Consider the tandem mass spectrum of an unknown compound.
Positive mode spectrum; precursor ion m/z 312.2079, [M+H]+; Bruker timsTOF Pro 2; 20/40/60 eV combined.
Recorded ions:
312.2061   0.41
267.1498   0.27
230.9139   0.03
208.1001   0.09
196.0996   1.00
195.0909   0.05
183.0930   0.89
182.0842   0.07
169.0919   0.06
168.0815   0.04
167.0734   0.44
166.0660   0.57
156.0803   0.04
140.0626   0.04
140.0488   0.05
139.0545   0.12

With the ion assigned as [M+H]+, the free molecule has mass 312.2079 - 1.0073 = 311.2006.
Formula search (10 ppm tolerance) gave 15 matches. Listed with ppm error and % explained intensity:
C17H30NO2P -2.5 ppm, 63%
C19H25N3O +2.8 ppm, 97%
C18H30ClNO -3.1 ppm, 62%
C11H29N5O3S +4.9 ppm, 93%
C12H22FN9 +7.7 ppm, 52%
Best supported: C19H25N3O, mass error +2.8 ppm, RDBE 9.
Explaining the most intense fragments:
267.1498 C17H19N2O+, loss of dimethylamine or ethylamine (C2H7N)
208.1001 C14H12N2+, loss of C5H14NO
196.0996 C13H12N2+, loss of C6H14NO
195.0909 C13H11N2+, loss of C6H15NO
183.0930 C12H11N2+, loss of C7H15NO
182.0842 C12H10N2+, loss of C7H16NO
167.0734 C12H9N+, loss of C7H17N2O
166.0660 C12H8N+, loss of C7H18N2O
139.0545 C11H7+, loss of C8H19N3O
So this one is 5-{3-[(dimethylamino)methyl]phenyl}-N-[(oxolan-2-yl)methyl]pyridin-2-amine, C19H25N3O, with SMILES N(CC1CCCO1)c1ccc(-c2cccc(CN(C)C)c2)cn1.
